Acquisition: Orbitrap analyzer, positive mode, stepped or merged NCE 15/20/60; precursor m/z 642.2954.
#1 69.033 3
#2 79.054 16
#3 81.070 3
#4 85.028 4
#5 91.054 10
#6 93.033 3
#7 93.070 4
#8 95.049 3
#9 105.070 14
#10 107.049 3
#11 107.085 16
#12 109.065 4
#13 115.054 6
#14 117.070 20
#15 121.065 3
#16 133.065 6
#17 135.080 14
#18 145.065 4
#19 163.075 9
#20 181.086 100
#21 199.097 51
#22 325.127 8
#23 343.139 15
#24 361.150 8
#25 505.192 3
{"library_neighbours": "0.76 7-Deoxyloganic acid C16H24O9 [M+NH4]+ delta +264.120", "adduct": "[M+NH4]+", "candidate_formulas": "C27H46ClF4O7P (+1.6 ppm), C32H49Cl2F3S2 (+1.7 ppm), C27H44O16 (-2.2 ppm), C33H41F5N2S2 (-2.5 ppm); 345 CHNOPSFCl formulas within 5 ppm", "formula": "C27H44O16", "precursor_ion": "C27H48NO16+", "fragments": "199.097 C10H15O4+, 181.086 C10H13O3+, 117.070 C9H9+, 107.085 C8H11+, 79.054 C6H7+", "np_class": "Terpenoids; Monoterpenoids; Iridoids monoterpenoids", "smiles": "CC(C)CC(=O)OC1OC=C(COC2OC(COC3OC(CO)C(O)C(O)C3O)C(O)C(O)C2O)C2CC(O)C(CO)C12", "name": "Kanokoside D", "main_family": "Caprifoliaceae"}
